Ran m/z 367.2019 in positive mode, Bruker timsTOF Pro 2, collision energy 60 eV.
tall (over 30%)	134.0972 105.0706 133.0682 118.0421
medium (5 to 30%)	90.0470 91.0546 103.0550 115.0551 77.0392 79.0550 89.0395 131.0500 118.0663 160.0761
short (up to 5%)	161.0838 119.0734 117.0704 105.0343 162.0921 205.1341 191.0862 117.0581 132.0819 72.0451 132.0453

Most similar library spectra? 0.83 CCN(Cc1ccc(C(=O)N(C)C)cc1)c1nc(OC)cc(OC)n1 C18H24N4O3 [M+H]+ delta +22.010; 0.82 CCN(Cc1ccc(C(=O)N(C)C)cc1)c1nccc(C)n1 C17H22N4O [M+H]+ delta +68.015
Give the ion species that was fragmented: [M+H]+
Formulas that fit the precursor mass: C22H26N2O3 (+0.8 ppm), C10H26F4N8S (+2.4 ppm), C20H31O4P (-3.7 ppm); 51 CHNOPSFCl formulas within 10 ppm
Molecular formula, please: C22H26N2O3
Exercise: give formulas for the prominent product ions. 134.0972 C9H12N+, 118.0421 C8H6O+, 105.0706 C8H9+, 91.0546 C7H7+, 90.0470 C7H6+
Do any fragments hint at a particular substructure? 91.0546 = benzyl/tropylium, 77.0392 = phenyl
Identified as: N-{[4-(dimethylcarbamoyl)phenyl]methyl}-N-ethyl-3,4-dihydro-1H-2-benzopyran-1-carboxamide
Best-matching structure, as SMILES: CCN(Cc1ccc(C(=O)N(C)C)cc1)C(=O)C1OCCc2ccccc21
